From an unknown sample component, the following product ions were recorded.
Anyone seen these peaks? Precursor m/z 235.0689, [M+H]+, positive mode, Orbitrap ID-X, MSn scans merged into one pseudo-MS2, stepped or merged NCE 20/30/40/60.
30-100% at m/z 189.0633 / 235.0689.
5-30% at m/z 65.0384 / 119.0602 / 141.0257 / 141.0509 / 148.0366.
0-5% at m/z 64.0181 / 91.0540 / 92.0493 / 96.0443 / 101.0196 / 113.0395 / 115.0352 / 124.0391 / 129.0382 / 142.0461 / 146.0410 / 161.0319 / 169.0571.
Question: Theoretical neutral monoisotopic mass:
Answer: 234.0616
Question: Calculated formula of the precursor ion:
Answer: C9H10F3N2O2+
Question: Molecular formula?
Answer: C9H9F3N2O2
Question: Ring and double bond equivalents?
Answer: 5
Question: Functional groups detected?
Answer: carboxylic acid, pyrazole, trifluoromethyl
Question: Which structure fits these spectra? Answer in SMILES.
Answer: O=C(O)Cn1nc(C(F)(F)F)c2c1CCC2
